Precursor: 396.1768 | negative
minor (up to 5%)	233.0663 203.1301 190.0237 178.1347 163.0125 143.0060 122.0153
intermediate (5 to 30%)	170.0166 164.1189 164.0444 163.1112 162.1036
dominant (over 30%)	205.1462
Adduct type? [M-H]-
Elemental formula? C17H22F3N7O
Main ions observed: 205.1462 C11H17N4-; 190.0237 C6H3F3N3O-; 164.1189 C9H14N3-; 164.0444 C5H5F3N3-; 162.1036 C9H12N3-
Neutral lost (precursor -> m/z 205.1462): C6H4F3N3O
Substructures: urea; pyrazole; trifluoromethyl
Translate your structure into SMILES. n1nc(C2CCCC2)n2c1C(C)N(C(=O)Nc1cnn(CC(F)(F)F)c1)CC2
Instrument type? Bruker timsTOF Pro 2
CE: 40 eV
CCS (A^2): 201.4
